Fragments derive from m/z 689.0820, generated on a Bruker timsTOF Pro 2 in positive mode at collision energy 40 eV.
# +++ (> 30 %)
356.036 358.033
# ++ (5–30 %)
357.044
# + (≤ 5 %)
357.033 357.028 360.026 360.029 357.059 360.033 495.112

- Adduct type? [2M+Na]+
- Monoisotopic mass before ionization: 333.0463
- Candidate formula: C11H13ClFN5O2S
